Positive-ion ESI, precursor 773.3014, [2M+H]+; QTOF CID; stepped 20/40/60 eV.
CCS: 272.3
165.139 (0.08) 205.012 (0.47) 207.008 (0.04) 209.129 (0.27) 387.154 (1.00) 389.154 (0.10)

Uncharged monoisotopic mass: 386.1464
Identify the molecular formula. C21H23FN2O2S
Substructures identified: amide; lactam; benzene ring; piperidine; thiophene; aryl fluoride
Resolved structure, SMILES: O=C(c1ccc(-c2ccc(F)cc2)s1)N1CCC(N2CCCCC2=O)CC1
